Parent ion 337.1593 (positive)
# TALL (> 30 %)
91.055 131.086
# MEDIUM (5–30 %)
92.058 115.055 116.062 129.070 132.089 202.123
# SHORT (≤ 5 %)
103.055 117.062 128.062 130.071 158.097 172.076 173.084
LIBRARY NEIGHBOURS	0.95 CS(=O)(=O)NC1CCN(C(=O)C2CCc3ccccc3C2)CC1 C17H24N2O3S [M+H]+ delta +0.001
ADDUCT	[M+H]+
FORMULA	C17H24N2O3S
FRAGMENTS	202.123 C13H16NO+, 131.086 C10H11+, 129.070 C10H9+, 128.062 C10H8+, 116.062 C9H8+, 115.055 C9H7+, 103.055 C8H7+, 91.055 C7H7+
GROUPS	amide; sulfone; tertiary amine; benzene ring
SMILES	Cc1ccccc1C1(C(=O)NCCN2CCS(=O)(=O)CC2)CC1
INSTRUMENT	Bruker timsTOF Pro 2
COLLISION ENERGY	60 eV
CCS	184.5
